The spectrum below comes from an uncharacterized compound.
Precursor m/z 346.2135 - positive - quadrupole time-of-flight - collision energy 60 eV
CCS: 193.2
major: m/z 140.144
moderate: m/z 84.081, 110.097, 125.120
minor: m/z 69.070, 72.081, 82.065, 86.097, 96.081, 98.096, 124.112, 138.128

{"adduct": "[M+H]+", "formula": "C19H27N3O3", "smiles": "CC1Oc2ccc(NC(=O)C(C(C)C)N3CCCCC3)cc2NC1=O"}
